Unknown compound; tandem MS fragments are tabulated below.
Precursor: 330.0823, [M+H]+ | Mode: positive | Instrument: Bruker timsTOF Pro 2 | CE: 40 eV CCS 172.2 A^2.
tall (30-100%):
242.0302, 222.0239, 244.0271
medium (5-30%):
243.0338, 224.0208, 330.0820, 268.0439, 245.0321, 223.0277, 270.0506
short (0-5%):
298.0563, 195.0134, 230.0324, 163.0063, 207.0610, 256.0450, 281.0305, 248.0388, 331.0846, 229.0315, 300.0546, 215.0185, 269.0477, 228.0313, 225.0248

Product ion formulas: 298.0563 C13H11ClF2N3O+, 268.0439 C12H9ClF2N3+, 242.0302 C10H7ClF2N3+. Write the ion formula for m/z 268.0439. C12H9ClF2N3+. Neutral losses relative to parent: CH4O (methanol) to 298.0563; C4H8O2 (C4H8O2) to 242.0302. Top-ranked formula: C14H14ClF2N3O2. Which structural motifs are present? alcohol; methoxy; aniline nitrogen; benzene ring; pyrimidine; aryl chloride. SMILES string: COCC1(O)CN(c2nc(C(F)F)nc3ccc(Cl)cc23)C1.
